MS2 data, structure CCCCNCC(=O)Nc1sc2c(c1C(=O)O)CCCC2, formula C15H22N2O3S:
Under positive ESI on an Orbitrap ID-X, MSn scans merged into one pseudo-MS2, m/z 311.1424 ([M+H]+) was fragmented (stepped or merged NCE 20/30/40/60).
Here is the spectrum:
m_z = [44.049,51.023,57.070,77.038,79.021,79.054,86.096,91.054,95.049,106.065,122.006,138.001,164.016,180.048,192.048,208.043,210.058,220.043,293.132];
relInt = [41,9,8,10,6,19,71,15,9,19,8,5,5,51,61,50,12,27,100];
ion = ["C2H6N+","C4H3+","C4H9+","","","","C5H12N+","","C6H7O+","","C6H4NS+","C6H4NOS+","C8H6NOS+","C9H10NOS+","C10H10NOS+","C10H10NO2S+","C10H12NO2S+","C11H10NO2S+","C15H21N2O2S+"]
